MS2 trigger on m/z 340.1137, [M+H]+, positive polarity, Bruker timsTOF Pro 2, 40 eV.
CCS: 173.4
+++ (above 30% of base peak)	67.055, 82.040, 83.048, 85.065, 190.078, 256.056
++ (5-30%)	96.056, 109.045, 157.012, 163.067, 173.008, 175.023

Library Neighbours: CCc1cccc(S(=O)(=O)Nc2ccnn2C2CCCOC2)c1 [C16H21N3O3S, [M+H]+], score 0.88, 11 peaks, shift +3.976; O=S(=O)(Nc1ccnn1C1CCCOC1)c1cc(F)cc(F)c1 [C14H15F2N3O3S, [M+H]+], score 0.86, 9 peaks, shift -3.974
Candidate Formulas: C10H13F4N7O2 (-0.8 ppm), C11H17F3N5O2P (-2.3 ppm), C15H18FN3O3S (+3.3 ppm), C12H23Cl2N5S (+3.8 ppm); 74 CHNOPSFCl formulas within 10 ppm
Formula: C15H18FN3O3S
Precursor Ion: C15H19FN3O3S+
Fragments: 85.065 C5H9O+; 83.048 C5H7O+; 82.040 C3H4N3+
Smiles: Cc1ccc(S(=O)(=O)Nc2ccnn2C2CCCOC2)c(F)c1
